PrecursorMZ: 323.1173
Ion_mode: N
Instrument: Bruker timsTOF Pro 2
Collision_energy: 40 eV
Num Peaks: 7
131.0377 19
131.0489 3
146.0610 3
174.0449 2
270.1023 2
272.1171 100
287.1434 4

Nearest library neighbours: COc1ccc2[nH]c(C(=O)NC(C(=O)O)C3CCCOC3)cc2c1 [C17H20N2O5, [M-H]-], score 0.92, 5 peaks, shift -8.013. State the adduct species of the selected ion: [M+Cl]-. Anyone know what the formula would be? C16H20N2O3. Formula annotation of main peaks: 272.1171 C15H16N2O3-. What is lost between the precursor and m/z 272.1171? CH4Cl. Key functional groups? amide; alcohol; methoxy; benzene ring; indole. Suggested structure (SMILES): COc1ccc2[nH]c(C(=O)NCC3CCCC3O)cc2c1.
